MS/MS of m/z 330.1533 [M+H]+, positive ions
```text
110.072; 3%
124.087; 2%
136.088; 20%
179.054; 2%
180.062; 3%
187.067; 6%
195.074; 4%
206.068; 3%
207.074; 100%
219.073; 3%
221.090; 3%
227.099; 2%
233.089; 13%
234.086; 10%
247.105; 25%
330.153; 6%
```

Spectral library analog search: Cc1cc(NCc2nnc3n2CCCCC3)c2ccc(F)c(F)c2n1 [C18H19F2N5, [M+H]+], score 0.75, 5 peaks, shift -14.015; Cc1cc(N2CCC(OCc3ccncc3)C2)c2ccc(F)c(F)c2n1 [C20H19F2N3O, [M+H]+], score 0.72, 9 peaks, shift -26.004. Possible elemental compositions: C9H24N5O6P (-1.2 ppm), C17H17F2N5 (+2.5 ppm), C11H27N3O4S2 (+5.2 ppm); 41 CHNOPSFCl formulas within 10 ppm. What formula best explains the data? C17H17F2N5. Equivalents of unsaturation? 11. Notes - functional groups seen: benzene ring; pyridine; pyrrolidine; aryl fluoride. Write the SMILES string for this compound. Cc1cc(N2CCCC2c2nncn2C)c2ccc(F)c(F)c2n1. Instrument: Bruker timsTOF Pro 2. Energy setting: 40 eV. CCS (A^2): 172.2.
